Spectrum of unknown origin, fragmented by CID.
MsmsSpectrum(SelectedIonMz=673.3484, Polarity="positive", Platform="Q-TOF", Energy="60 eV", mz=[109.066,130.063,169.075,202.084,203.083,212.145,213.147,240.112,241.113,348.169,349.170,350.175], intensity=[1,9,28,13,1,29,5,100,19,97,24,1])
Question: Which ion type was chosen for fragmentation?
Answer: [2M+Na]+
Question: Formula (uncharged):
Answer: C19H23N3O2
Question: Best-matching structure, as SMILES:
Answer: CCc1ccc(-c2noc(C(C)NC(=O)C3C4CCCC43)n2)cc1
